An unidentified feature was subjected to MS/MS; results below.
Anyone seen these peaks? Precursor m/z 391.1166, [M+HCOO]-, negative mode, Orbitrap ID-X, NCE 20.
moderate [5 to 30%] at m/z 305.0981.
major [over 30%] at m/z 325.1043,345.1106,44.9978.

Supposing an [M+HCOO]- ion, M works out to 391.1166 - 44.9982 = 346.1184 Da.
Accurate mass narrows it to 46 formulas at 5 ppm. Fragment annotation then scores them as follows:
C15H20F6S -1.7 ppm, 100%
C23H19FS -2.2 ppm, 100%
C12H21F3N2O4S +2.8 ppm, 100%
C13H15ClN10 +4.1 ppm, 100%
Candidates C12H21F3N2O4S and C15H20F6S share identical fragment coverage; final call C12H21F3N2O4S (+2.8 ppm, RDBE 2).
Taking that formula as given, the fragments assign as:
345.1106 C12H20F3N2O4S-, loss of formic acid from the adduct (CH2O2)
325.1043 C12H19F2N2O4S-, loss of CH3FO2
305.0981 C12H18FN2O4S-, loss of CH4F2O2
Output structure COC1(CNC(=O)CCC(F)(F)F)CCN(S(C)(=O)=O)CC1, formula C12H21F3N2O4S.
